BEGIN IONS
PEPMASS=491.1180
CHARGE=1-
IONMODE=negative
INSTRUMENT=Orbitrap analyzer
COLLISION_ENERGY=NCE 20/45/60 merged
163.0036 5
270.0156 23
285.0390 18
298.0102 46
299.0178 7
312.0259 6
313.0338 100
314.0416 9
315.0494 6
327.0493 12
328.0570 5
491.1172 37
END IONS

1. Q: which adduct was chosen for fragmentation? [M-H]-
2. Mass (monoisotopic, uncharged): 492.1268
3. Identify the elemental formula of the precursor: C23H23O12-
4. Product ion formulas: 327.0493 C17H11O7-; 315.0494 C16H11O7-; 314.0416 C16H10O7-; 313.0338 C16H9O7-; 312.0259 C16H8O7-; 299.0178 C15H7O7-; 285.0390 C15H9O6-; 270.0156 C14H6O6-
5. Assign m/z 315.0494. C16H11O7-
6. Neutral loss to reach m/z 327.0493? C6H12O5
7. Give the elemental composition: C23H24O12
8. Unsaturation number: 12
9. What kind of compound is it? Phenylpropanoids and polyketides > Flavonoids > Flavonoid glycosides
10. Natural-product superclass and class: Shikimates and Phenylpropanoids > Flavonoids
11. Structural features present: phenol; alcohol; methoxy; glycoside; benzene ring
12. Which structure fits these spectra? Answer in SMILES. COc1cc(-c2cc(=O)c3c(O)c(OC)c(OC4OC(CO)C(O)C(O)C4O)cc3o2)ccc1O
13. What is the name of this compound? jaceoside
